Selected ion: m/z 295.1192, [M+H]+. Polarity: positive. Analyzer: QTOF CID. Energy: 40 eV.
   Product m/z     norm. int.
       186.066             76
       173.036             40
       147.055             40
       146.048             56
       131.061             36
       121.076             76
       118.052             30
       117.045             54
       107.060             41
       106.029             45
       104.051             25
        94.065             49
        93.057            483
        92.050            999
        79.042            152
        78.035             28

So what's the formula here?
C16H14N4O2
Structure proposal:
CN(Cc1cccnc1)C(=O)c1cc(-c2cccnc2)on1
Which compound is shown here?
N-methyl-5-(pyridin-3-yl)-N-[(pyridin-3-yl)methyl]-1,2-oxazole-3-carboxamide
